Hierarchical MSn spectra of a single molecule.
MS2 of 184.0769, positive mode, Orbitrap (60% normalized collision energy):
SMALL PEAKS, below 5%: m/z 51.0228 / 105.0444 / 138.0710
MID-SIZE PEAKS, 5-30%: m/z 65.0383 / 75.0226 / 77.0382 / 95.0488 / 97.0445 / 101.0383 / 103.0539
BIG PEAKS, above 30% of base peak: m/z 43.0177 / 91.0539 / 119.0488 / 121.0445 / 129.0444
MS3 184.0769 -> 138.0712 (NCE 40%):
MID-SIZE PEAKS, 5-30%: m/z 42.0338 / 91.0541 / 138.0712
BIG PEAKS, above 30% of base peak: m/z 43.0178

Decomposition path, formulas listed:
C9H11FNO2+ -(CH2O2)-> C8H9FN+
adduct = [M+H]+
formula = C9H10FNO2
smiles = CC(N)(C(=O)O)c1ccccc1F
name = 2-amino-2-(2-fluorophenyl)propanoic Acid
